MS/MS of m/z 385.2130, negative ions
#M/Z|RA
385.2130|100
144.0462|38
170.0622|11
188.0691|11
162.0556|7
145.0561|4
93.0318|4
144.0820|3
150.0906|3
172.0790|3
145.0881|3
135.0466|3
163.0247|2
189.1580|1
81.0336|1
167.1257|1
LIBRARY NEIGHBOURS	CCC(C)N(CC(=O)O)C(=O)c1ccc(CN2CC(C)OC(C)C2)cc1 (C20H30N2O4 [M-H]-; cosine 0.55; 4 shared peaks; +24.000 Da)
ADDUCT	[M-H]-
FORMULA	C22H30N2O4
PRECURSOR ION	C22H29N2O4-
FRAGMENTS	172.0790 C11H10NO-, 170.0622 C11H8NO-, 162.0556 C9H8NO2-, 144.0820 C10H10N-, 144.0462 C9H6NO-
NAME	2-(2-{7,7-dimethyl-6-oxa-9-azaspiro[4.5]decane-9-carbonyl}pyrrolidine-1-carbonyl)phenol
SMILES	CC1(C)CN(C(=O)C2CCCN2C(=O)c2ccccc2O)CC2(CCCC2)O1
INSTRUMENT	Bruker timsTOF Pro 2
COLLISION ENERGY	stepped 20/40/60 eV
CCS	197.0
